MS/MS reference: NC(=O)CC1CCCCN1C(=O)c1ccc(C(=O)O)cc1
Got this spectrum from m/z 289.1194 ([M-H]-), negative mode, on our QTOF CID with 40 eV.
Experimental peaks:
+++ > 30 %: [77.0394 [C6H5-]	202.1241 [C13H16NO-]]
++ 5–30 %: [102.0350 [C7H4N-]	120.0434	121.0551 [C7H7NO-]	122.0620 [C7H8NO-]	124.0769 [C7H10NO-]	134.0579	144.0458 [C9H6NO-]	167.0816 [C8H11N2O2-]	184.0759 [C12H10NO-]]
+ ≤ 5 %: [245.1285 [C14H17N2O2-]]
Ion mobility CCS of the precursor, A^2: 173.7
